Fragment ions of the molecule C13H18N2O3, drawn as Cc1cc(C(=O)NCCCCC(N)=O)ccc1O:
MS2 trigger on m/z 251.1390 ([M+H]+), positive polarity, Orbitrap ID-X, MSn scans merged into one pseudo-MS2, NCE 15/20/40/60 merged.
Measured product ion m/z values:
s [>30%]: 77.0385; 79.0540; 95.0490; 99.0915; 100.0755; 117.1019; 135.0439
m [5-30%]: 251.1391
